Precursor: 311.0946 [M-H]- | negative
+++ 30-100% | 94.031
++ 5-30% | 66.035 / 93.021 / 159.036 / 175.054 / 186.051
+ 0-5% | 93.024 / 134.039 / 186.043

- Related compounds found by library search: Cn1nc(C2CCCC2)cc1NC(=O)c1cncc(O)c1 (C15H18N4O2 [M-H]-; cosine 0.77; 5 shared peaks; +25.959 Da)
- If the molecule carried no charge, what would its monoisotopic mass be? 312.1023
- Which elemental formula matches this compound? C16H13FN4O2
- Fragment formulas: 159.036 C9H4FN2-, 66.035 C4H4N-
- Substructure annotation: amide; benzene ring; pyridine; imidazole; aryl fluoride
- Which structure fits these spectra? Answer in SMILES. Cn1cnc(-c2ccc(F)cc2)c1NC(=O)c1ncccc1O
- Structure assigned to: N-[4-(4-fluorophenyl)-1-methyl-1H-imidazol-5-yl]-3-hydroxypyridine-2-carboxamide
- Which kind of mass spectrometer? Bruker timsTOF Pro 2
- Energy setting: 60 eV
- CCS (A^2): 171.5
